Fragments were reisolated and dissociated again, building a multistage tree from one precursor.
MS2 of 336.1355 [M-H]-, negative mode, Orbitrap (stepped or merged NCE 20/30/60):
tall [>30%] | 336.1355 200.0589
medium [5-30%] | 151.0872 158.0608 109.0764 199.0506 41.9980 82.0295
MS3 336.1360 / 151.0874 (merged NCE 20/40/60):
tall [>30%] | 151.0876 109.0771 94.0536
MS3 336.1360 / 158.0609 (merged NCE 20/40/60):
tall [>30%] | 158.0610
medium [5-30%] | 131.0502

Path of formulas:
C19H18N3O3-, minus C11H7NO2 gives C8H11N2O-
C19H18N3O3-, minus C9H10N2O2 gives C10H8NO-
Candidate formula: C19H19N3O3. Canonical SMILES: CCC(=NNC(=O)c1c(-c2ccccc2)noc1C)c1ccc(C)o1.
